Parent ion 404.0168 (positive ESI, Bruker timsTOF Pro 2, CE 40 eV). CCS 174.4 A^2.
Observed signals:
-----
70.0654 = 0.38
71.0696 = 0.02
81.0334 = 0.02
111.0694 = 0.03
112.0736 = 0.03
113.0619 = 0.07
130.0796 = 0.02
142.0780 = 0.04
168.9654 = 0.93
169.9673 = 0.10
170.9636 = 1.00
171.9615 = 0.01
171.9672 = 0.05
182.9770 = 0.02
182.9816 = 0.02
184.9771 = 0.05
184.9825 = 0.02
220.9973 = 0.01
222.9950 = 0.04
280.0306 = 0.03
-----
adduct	[M+H]+
formula	C15H18BrNO5S
smiles	COC(=O)C(NC(=O)CS(=O)(=O)Cc1cccc(Br)c1)C1CC1
